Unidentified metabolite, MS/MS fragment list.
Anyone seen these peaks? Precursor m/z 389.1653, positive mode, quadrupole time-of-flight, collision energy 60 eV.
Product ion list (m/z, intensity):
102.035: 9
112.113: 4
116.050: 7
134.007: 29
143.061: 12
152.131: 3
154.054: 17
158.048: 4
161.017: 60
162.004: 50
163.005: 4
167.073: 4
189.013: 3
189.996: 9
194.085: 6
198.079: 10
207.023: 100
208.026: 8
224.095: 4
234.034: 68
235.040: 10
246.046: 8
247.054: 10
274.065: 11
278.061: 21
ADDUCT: [M+H]+
FORMULA: C19H24N4O3S
SMILES: NS(=O)(=O)c1cccc2c(C(=O)N3CCN(C4CCCC4)CC3)nccc12
